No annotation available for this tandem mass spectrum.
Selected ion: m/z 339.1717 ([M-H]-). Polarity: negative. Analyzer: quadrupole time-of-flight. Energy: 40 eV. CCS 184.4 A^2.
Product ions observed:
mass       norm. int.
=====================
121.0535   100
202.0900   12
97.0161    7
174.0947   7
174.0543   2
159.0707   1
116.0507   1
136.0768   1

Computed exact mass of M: 340.1787. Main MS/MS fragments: 202.0900 C12H12NO2-, 174.0947 C11H12NO-, 121.0535 C7H7NO-. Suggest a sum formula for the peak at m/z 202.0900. C12H12NO2-. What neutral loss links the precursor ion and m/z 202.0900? C8H11NO. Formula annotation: C20H24N2O3. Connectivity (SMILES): COc1ccc(C)cc1NC(=O)CCC(=O)NC(C)c1ccccc1.
